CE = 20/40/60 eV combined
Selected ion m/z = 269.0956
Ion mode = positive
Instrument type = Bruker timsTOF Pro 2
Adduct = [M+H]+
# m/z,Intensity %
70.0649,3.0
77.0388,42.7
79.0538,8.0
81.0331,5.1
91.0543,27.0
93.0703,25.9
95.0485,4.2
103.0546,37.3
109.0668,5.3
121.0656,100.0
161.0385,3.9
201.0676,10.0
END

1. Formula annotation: C12H16N2O3S
2. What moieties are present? nitrile; sulfonamide; pyrrolidine; furan
3. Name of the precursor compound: 4-{[2-(furan-2-yl)pyrrolidin-1-yl]sulfonyl}butanenitrile
4. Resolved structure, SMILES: N#CCCCS(=O)(=O)N1CCCC1c1ccco1
